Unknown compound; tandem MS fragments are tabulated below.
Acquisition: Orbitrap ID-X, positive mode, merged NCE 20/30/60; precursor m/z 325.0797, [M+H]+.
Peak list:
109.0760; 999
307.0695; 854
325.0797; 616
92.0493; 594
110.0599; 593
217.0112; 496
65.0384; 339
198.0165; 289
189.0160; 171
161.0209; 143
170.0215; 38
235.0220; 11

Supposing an [M+H]+ ion, M works out to 325.0797 - 1.0073 = 324.0724 Da.
5 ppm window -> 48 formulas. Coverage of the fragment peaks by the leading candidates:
C10H17N2O8P +0.5 ppm, 100%
C10H17FN4O3S2 -0.6 ppm, 100%
C15H11F3N2O3 +0.8 ppm, 100%
C9H13FN4O8 +2.1 ppm, 100%
C13H16N4O2S2 +2.9 ppm, 100%
Tie-break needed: C15H11F3N2O3 = C10H17N2O8P on fragment coverage. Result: C15H11F3N2O3 (+0.8 ppm, RDBE 10).
Breaking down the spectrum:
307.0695 C15H10F3N2O2+, loss of water (H2O)
217.0112 C9H4F3O3+, loss of C6H8N2
198.0165 C9H3F3NO+, loss of C6H9NO2
189.0160 C8H4F3O2+, loss of C7H8N2O
161.0209 C7H4F3O+, loss of C8H8N2O2
109.0760 C6H9N2+, loss of C9H3F3O3
92.0493 C6H6N+, loss of C9H6F3NO3
Rough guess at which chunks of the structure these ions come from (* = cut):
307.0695 *C(=O)c1cc(C(F)(F)F)ccc1C(=O)Nc1cccc(C)n1
217.0112 *C(=O)c1ccc(C(F)(F)F)cc1C(=O)O
189.0160 *c1ccc(C(F)(F)F)cc1C(=O)O
109.0760 *Nc1cccc(C)n1
What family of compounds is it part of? Benzenoids > Benzene and substituted derivatives > Trifluoromethylbenzenes
Candidate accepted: Cc1cccc(NC(=O)c2ccc(C(F)(F)F)cc2C(=O)O)n1, C15H11F3N2O3.
